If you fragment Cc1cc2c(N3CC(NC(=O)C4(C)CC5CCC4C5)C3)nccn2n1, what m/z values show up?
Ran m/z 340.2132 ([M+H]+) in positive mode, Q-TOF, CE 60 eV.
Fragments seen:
67.054 (621) 80.049 (217) 109.101 (705) 119.060 (318) 120.056 (638) 132.056 (543) 134.071 (180) 146.071 (489) 149.082 (206) 160.087 (236) 161.083 (565) 170.071 (202) 172.074 (165) 173.082 (197) 187.098 (999).
Ion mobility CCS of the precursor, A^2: 183.9
